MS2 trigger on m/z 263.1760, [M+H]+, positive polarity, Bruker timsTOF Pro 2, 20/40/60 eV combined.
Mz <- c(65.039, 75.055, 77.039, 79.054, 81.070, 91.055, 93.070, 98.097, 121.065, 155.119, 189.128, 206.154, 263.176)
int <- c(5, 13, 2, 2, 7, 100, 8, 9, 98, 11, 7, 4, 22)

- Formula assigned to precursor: C15H23N2O2+
- Formula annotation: C15H22N2O2
- Please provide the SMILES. COc1ccccc1C1(CNC(=O)CN)CCCC1
